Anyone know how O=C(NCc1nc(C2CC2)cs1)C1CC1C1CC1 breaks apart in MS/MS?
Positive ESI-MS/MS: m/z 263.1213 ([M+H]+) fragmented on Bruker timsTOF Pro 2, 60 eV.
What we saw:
97.0113 999
79.0549 529
77.0392 419
98.0190 235
81.0706 220
138.0374 64
110.0060 48
94.0658 38
